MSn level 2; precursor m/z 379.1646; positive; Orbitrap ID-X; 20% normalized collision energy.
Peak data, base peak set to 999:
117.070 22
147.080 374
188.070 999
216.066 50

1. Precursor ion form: [M+H]+
2. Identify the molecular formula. C22H22N2O4
3. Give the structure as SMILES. CC(C)(C(=O)NCc1cccc2c1CCOC2)N1C(=O)c2ccccc2C1=O
